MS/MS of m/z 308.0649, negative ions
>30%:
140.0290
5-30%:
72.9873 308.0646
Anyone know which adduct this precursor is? [M-H]-
Formula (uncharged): C12H15N5OS2
Which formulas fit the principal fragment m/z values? 140.0290 C5H6N3S-
Moieties: urea, thiazole
Candidate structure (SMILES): Cc1nc(C)c(CNC(=O)Nc2nnc(C3CC3)s2)s1
Instrument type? Bruker timsTOF Pro 2
Collision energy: 20/40/60 eV combined
CCS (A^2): 180.0
